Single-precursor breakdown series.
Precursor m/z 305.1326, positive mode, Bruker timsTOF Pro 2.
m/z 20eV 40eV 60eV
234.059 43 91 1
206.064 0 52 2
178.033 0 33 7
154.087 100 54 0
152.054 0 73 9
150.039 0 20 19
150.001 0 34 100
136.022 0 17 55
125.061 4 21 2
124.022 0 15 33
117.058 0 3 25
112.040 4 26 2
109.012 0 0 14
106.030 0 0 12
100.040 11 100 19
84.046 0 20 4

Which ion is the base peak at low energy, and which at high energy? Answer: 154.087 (C8H12NO2+) and 150.001 (C7H4NOS+), respectively.
adduct	[M+H]+
fragments	234.059 C12H12NO2S+, 206.064 C11H12NOS+, 178.033 C9H8NOS+, 154.087 C8H12NO2+, 152.054 C8H10NS+, 150.039 C8H8NS+, 150.001 C7H4NOS+, 136.022 C7H6NS+
formula	C16H20N2O2S
smiles	O=C(CCC(=O)N1CCSc2ccccc21)NCC1CC1
